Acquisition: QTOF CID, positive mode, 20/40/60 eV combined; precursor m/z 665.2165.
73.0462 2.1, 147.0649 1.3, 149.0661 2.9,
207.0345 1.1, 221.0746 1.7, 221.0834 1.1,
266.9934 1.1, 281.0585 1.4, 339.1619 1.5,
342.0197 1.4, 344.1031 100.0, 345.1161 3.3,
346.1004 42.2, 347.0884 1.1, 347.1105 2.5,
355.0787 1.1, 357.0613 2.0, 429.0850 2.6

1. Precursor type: [2M+Na]+
2. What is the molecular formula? C17H20ClNO3
